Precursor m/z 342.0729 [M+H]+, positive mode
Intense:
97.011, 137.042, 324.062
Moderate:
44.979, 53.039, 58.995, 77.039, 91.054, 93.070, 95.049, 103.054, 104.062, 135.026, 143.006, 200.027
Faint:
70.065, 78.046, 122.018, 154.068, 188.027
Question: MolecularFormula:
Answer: C16H17ClFNO2S
Question: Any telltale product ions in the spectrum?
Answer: 91.054 = benzyl/tropylium, 77.039 = phenyl
Question: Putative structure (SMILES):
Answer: OC(C)(CNC(=O)Cc1c(F)cccc1Cl)Cc1ccsc1
Question: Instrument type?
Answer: Orbitrap ID-X, MSn scans merged into one pseudo-MS2
Question: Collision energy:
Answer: NCE 15/20/40/60 merged
